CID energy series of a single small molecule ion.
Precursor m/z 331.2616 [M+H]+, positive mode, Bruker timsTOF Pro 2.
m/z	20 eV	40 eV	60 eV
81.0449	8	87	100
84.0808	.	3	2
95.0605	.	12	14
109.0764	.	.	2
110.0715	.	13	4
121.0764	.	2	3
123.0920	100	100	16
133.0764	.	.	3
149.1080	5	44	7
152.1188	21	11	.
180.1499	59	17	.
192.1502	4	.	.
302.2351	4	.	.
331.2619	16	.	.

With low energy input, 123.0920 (C7H11N2+) is the prominent product ion; with high energy input, 81.0449 (C4H5N2+) is.
formula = C18H30N6
smiles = CC(C)n1cc(CNCC2CCCN(C)C2c2ccnn2C)cn1
